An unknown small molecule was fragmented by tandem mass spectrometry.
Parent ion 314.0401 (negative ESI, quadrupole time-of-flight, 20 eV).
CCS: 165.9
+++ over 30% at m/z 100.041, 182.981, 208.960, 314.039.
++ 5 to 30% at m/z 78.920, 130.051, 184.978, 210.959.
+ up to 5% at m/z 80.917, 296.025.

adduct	[M-H]-
fragments	208.960 C9H6BrO-, 182.981 C8H8Br-, 130.051 C5H8NO3-, 100.041 C4H6NO2-, 78.920 Br-
formula	C13H18BrNO3
rdbe	5
groups	amide, alcohol, benzene ring, aryl bromide
smiles	Cc1cc(Br)ccc1CC(=O)NC(C)(CO)CO
